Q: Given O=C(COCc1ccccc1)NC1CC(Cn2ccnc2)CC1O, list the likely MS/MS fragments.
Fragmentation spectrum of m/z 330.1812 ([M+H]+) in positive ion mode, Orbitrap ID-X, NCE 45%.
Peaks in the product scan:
69.0444 Th, 6 <C3H5N2+>
91.0538 Th, 100 <C7H7+>
96.0804 Th, 5 <C6H10N+>
97.0644 Th, 3 <C6H9O+>
159.0914 Th, 4
169.1010 Th, 2
